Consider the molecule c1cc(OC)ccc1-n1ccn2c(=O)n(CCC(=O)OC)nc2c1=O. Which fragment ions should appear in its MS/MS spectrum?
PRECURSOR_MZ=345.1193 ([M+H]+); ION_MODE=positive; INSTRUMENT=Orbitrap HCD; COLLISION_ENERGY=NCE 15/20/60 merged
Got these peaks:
55.018 8 C3H3O+
114.030 2
146.060 2
173.058 3
188.082 7
189.066 5
217.085 7
244.059 7
259.082 100 C12H11N4O3+
271.083 3 C13H11N4O3+
313.093 90 C15H13N4O4+
345.119 21 C16H17N4O5+
